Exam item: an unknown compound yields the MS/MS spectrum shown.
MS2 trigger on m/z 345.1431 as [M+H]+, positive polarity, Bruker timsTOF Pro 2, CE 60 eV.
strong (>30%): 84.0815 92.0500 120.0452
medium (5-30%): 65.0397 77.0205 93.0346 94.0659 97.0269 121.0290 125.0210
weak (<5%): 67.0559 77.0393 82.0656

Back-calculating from [M+H]+, 345.1431 - 1.0073 yields a neutral mass of 344.1358 Da.
Formula: C16H19F3N2O3, +3.0 ppm, RDBE 7 (one of 71 candidates at 10 ppm).
Subformula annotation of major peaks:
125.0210 C4H4F3O+, loss of C12H16N2O2
97.0269 C3H4F3+, loss of C13H16N2O3
92.0500 C6H6N+, loss of C10H14F3NO3
84.0815 C5H10N+, loss of C11H10F3NO3; tetrahydropyridinium (piperidine type)
82.0656 C5H8N+, loss of C11H12F3NO3
77.0205 C3H3F2+, loss of C13H17FN2O3
Fragment-to-structure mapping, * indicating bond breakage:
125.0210 *C(=O)CCC(F)(F)F
97.0269 *CCC(F)(F)F
92.0500 *Nc1ccc(*)cc1
84.0815 *C1CCNCC1
Everything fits piperidin-4-yl 4-(4,4,4-trifluorobutanamido)benzoate, C16H19F3N2O3, SMILES O=C(CCC(F)(F)F)Nc1ccc(C(=O)OC2CCNCC2)cc1.
